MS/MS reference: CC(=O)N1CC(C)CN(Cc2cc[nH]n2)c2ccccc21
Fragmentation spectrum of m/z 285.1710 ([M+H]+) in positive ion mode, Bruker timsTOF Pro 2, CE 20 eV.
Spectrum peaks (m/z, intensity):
strong (>30%): 205.134 163.123
medium (5-30%): 243.161 285.172
weak (<5%): 162.116 204.126
Collision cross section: 163.5
